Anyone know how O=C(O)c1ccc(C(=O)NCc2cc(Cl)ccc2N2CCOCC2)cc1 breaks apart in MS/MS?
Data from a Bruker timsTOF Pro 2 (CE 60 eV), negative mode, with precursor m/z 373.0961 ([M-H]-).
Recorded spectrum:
|mass/charge|Relative|ion|
|---|---|---|
|77.040|37|C6H5-|
|102.033|15|C7H4N-|
|119.037|22||
|119.050|36|C8H7O-|
|120.043|100||
|126.994|34||
|140.025|33||
|146.060|49|C9H8NO-|
|151.008|21|C7H4ClN2-|
|151.992|16||
|152.026|75|C8H7ClN-|
|164.025|18|C9H7ClN-|
